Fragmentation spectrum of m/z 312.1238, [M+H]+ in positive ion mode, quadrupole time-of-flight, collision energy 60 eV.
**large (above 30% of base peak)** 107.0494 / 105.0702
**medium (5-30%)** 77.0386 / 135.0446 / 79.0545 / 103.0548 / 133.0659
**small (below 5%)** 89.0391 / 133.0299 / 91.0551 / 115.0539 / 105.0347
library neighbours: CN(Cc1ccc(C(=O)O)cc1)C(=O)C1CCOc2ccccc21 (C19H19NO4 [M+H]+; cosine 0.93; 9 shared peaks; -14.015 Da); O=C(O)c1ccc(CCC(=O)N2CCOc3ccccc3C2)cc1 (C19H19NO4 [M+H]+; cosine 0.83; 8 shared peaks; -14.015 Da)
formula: C18H17NO4
fragments: 135.0446 C8H7O2+; 107.0494 C7H7O+; 105.0702 C8H9+; 79.0545 C6H7+; 77.0386 C6H5+
smiles: C(=O)(O)c1ccc(CNC(=O)C2CCOc3ccccc32)cc1
